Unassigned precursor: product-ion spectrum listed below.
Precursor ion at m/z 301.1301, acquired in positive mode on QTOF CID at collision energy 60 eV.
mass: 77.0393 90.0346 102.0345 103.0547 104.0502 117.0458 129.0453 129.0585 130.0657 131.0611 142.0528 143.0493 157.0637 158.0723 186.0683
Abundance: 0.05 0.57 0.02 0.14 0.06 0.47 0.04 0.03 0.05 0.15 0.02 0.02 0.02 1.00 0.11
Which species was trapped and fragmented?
[M+H]+
State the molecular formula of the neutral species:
C15H16N4O3
functional_groups:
carboxylic acid, amide, benzene ring, pyrrolidine
Give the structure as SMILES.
Cc1nnc(-c2ccc(C(=O)N3CCC(C(=O)O)C3)cc2)[nH]1
